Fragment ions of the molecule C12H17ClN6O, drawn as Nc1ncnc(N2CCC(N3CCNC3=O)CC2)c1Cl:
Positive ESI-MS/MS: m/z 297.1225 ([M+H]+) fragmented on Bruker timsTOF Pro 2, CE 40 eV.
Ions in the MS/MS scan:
strong (>30%): 157.0280
medium (5-30%): 125.0714 183.0432 211.0742
weak (<5%): 153.1028
Ion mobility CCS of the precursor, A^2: 161.2
